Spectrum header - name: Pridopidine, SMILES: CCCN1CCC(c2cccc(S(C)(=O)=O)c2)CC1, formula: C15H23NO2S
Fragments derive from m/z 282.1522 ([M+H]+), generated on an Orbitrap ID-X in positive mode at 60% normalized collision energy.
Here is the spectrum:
above 30% of base peak: 56.0495 [C3H6N+] / 70.0652 [C4H8N+] / 129.0700 [C10H9+] / 161.1202 [C11H15N+] / 174.1281 [C12H16N+] / 203.1673 [C14H21N+] / 240.1057 [C12H18NO2S+] / 282.1529 [C15H24NO2S+]
